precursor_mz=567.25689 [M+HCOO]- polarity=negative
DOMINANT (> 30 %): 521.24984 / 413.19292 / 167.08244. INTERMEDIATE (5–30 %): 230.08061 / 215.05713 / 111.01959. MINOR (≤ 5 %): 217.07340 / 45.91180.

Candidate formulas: C27H34N6O5 (-0.7 ppm), C28H41ClFN2O2P (+1.7 ppm), C29H44Cl2N2S (-2.9 ppm); 136 CHNOPSFCl formulas within 5 ppm. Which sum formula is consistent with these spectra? C27H34N6O5. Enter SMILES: COc1cc2nc(N3CCN(C(=O)OCc4ccccc4)C(C(=O)NC(C)(C)C)C3)nc(N)c2cc1OC. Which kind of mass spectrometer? Orbitrap ID-X. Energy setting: stepped or merged NCE 15/20/60.
